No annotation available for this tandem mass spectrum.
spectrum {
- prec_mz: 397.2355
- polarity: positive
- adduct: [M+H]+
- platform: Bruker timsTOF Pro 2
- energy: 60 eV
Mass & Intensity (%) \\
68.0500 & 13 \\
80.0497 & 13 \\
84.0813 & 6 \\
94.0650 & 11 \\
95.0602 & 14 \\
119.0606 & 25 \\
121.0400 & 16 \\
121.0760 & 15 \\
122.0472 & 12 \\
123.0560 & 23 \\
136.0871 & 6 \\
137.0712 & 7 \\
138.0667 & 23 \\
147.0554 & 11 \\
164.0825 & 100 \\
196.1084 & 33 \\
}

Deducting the [M+H]+ adduct from the precursor gives 397.2355 - 1.0073 = 396.2282 Da.
Of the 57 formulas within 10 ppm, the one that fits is C21H28N6O2 (+2.1 ppm, RDBE 11).
Reading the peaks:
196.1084 C9H14N3O2+, loss of C12H15N3
164.0825 C8H10N3O+, loss of C13H19N3O
138.0667 C6H8N3O+, loss of C15H21N3O
123.0560 C6H7N2O+, loss of C15H22N4O
121.0760 C7H9N2+, loss of C14H20N4O2
121.0400 C6H5N2O+, loss of C15H24N4O
119.0606 C7H7N2+, loss of C14H22N4O2
95.0602 C5H7N2+, loss of C16H22N4O2
68.0500 C4H6N+, loss of C17H23N5O2
Fragment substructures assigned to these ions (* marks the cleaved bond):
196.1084 *C(=O)Nc1c(C)nn(CCOC)c1C
164.0825 *CCn1nc(C)c(NC(*)=O)c1C
138.0667 *C(=O)Nc1c(C)nn(*)c1C
123.0560 *NC(=O)N1CCC(*)CC1
Solution: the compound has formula C21H28N6O2 and SMILES COCCn1nc(C)c(NC(=O)N2CCC(c3c[nH]c4ncccc34)CC2)c1C.
